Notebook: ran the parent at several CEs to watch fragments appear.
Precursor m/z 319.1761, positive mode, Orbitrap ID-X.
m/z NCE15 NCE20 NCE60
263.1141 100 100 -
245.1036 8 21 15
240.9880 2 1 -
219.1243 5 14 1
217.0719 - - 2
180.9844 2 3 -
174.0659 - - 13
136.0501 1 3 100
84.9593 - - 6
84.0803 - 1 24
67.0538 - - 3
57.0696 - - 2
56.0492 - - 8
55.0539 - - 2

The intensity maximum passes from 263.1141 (C12H15N4O3+) at low energy to 136.0501 (C6H6N3O+) at high energy.
1. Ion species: [M+H]+
2. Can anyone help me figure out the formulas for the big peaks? 263.1141 C12H15N4O3+; 245.1036 C12H13N4O2+; 219.1243 C11H15N4O+; 174.0659 C9H8N3O+; 136.0501 C6H6N3O+; 84.0803 C5H10N+
3. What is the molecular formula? C16H22N4O3
4. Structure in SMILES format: CC(C)(C)OC(=O)N1CCC(n2c(=O)[nH]c3ncccc32)CC1
